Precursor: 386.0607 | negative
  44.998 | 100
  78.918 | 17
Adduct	[M+HCOO]-
Formula	C15H20BrNO3
Precursor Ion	C16H21BrNO5-
Diagnostic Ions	78.918 = bromide
Smiles	O=C(NC1CCCCC1)C1C2CC3C(OC(=O)C31)C2Br
Instrument	Orbitrap ID-X
Collision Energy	NCE 60%
